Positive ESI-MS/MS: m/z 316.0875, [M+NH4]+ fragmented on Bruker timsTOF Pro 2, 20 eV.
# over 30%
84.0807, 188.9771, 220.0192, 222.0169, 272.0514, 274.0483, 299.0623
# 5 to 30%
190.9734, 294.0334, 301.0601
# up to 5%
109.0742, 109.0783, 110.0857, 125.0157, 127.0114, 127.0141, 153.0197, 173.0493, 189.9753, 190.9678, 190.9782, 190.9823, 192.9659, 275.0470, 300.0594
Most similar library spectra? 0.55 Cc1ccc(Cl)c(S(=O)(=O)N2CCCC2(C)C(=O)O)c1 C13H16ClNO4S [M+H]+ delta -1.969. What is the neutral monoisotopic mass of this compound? 298.0543. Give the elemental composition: C13H15ClN2O2S. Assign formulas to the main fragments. 272.0514 C12H15ClNO2S+; 220.0192 C8H11ClNO2S+; 84.0807 C5H10N+. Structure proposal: CN(C1(C#N)CCC1)S(=O)(=O)c1cc(C)ccc1Cl.
